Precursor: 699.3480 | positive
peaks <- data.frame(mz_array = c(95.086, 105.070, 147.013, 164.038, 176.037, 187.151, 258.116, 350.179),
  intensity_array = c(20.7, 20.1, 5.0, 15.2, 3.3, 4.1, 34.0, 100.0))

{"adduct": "[2M+H]+", "formula": "C19H27NO3S", "smiles": "Cc1ccccc1C1(CNC(=O)C2CCS(=O)(=O)C2)CCCCC1", "instrument": "Bruker timsTOF Pro 2", "collision_energy": "20/40/60 eV combined", "ccs": "261.0"}
